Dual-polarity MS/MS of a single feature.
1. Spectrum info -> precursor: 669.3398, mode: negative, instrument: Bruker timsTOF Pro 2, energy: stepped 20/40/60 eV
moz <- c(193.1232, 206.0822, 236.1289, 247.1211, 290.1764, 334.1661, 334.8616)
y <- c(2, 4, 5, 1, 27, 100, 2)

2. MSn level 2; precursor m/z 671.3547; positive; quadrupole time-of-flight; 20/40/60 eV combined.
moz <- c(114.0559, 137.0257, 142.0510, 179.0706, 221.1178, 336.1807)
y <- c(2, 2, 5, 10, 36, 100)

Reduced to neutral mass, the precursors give 335.1735 from 669.3398 as [2M-H]-, 335.1737 from 671.3547 as [2M+H]+.
What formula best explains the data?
C18H25NO5
Fragment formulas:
from the [2M-H]- precursor, 334.1661 C18H24NO5-; 290.1764 C17H24NO3-; 236.1289 C13H18NO3-; 206.0822 C11H12NO3-
Suggested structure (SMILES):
CCCOc1ccc(C(=O)N2CCC(C(=O)O)C2)cc1OCCC
